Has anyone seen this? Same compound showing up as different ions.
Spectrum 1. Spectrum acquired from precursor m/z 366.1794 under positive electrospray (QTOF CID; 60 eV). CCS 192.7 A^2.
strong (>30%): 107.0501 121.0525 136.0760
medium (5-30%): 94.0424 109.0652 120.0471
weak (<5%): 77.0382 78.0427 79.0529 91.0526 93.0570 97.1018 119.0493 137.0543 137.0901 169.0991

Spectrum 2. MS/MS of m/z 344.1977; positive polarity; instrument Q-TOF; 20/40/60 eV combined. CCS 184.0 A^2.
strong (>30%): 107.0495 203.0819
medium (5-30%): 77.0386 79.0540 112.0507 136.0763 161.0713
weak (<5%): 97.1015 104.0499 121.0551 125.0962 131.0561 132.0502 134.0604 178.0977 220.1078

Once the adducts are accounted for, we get 343.1902 from 366.1794 as [M+Na]+, 343.1904 from 344.1977 as [M+H]+.
Question: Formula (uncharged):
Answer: C19H25N3O3
Question: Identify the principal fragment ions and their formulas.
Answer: from the [M+H]+ precursor, 203.0819 C11H11N2O2+, 161.0713 C9H9N2O+, 136.0763 C8H10NO+, 107.0495 C7H7O+, 77.0386 C6H5+
Question: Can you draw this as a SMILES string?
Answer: COc1ccccc1C(NC(=O)CC1CCCCC1)c1noc(C)n1
